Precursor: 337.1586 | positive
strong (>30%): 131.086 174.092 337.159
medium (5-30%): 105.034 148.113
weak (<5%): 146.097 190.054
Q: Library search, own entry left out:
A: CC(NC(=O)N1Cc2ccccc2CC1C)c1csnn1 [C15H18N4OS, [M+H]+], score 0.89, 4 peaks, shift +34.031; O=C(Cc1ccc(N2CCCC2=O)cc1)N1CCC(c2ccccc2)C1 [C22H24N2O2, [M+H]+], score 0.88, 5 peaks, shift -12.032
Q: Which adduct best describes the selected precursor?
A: [M+H]+
Q: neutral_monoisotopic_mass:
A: 336.1508
Q: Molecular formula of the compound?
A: C17H24N2O3S
Q: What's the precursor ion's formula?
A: C17H25N2O3S+
Q: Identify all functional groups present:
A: sulfone, urea, benzene ring, pyrrolidine
Q: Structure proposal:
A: O=C(NCC1CCS(=O)(=O)CC1)N1CCC(c2ccccc2)C1
Q: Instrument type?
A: Bruker timsTOF Pro 2
Q: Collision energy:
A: 20 eV
Q: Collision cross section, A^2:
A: 184.2
